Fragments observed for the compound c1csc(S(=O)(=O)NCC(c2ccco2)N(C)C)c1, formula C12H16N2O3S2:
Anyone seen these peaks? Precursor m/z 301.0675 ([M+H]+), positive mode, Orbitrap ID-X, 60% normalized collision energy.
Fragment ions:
```
44.979 / 62
46.065 / 332
55.018 / 106
70.995 / 61
80.049 / 641
81.033 / 532
81.057 / 88
82.995 / 178
91.054 / 115
98.990 / 783
108.044 / 94
109.052 / 646
111.001 / 66
135.026 / 51
146.957 / 999
163.021 / 419
```
